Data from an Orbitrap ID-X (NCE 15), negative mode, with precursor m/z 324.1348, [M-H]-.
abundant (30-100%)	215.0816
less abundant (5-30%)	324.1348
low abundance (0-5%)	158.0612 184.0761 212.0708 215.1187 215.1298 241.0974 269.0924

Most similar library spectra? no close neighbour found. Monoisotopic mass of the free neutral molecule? 325.1426. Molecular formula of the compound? C18H19N3O3. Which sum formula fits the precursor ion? C18H18N3O3-. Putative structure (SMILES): CCc1nocc1CN(C)C(=O)c1ccc2c(C)cc(=O)[nH]c2c1.
